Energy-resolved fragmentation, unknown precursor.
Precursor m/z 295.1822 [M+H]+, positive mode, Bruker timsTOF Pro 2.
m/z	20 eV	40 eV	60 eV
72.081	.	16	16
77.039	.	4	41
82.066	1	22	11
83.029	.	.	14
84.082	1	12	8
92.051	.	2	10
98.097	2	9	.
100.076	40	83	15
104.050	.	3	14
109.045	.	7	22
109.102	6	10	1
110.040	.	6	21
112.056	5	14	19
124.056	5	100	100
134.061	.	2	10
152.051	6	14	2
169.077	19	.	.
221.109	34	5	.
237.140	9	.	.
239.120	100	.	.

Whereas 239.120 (C12H16FN2O2+) is the most intense fragment under gentle conditions, 124.056 (C7H7FN+) prevails under harsh ones.
Q: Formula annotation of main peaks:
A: 239.120 C12H16FN2O2+, 221.109 C12H14FN2O+, 169.077 C8H10FN2O+, 152.051 C8H7FNO+, 124.056 C7H7FN+, 112.056 C6H7FN+, 110.040 C6H5FN+, 109.045 C7H6F+
Q: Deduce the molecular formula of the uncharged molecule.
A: C16H23FN2O2
Q: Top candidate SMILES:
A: CC1(C)CC(NCC(=O)Nc2ccccc2F)C(C)(C)O1
